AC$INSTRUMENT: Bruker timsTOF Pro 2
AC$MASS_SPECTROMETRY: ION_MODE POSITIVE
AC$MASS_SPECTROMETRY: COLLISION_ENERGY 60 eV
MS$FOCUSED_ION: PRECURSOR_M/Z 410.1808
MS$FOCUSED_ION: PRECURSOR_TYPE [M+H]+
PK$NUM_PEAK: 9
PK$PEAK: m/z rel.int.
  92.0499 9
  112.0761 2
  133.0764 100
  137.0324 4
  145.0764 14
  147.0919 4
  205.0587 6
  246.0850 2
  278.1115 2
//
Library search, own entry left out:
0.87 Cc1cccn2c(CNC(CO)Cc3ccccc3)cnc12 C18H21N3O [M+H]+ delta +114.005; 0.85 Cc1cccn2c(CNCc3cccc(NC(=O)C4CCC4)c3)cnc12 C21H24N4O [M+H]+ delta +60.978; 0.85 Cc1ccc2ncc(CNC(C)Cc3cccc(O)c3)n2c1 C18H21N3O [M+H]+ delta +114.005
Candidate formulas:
C15H28ClN5O6 (+1.7 ppm), C19H22F3N5O2 (+2.4 ppm), C18H32FNO4S2 (-5.3 ppm), C14H25F2N7O3S (+6.7 ppm); 111 CHNOPSFCl formulas within 10 ppm
Which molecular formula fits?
C19H22F3N5O2
The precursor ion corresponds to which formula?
C19H23F3N5O2+
Structure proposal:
COC1(c2nc(CC(F)(F)F)no2)CCN(Cc2cnc3ccc(C)cn23)CC1
